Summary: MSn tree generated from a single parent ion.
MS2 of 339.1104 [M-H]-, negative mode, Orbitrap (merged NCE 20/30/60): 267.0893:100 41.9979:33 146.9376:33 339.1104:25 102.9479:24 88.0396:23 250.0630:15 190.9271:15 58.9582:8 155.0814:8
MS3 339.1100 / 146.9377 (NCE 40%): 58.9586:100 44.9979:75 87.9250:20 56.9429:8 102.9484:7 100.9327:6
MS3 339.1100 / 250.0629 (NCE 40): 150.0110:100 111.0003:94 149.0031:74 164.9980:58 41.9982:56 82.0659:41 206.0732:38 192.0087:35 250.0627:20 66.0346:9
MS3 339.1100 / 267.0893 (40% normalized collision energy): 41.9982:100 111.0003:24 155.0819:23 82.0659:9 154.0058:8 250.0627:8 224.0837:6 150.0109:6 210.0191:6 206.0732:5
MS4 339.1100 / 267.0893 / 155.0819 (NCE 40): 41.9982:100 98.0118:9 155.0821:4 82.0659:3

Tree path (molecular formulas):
C16H20ClN2O4-, minus C3H7NO2 gives C13H13ClNO2-
C16H20ClN2O4-, minus C3H4O2 gives C13H16ClN2O2-, minus C6H5Cl gives C7H11N2O2-
FORMULA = C16H21ClN2O4
SMILES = CC(C)CC(NC(=O)c1ccc(Cl)cc1)C(=O)NCCC(=O)O
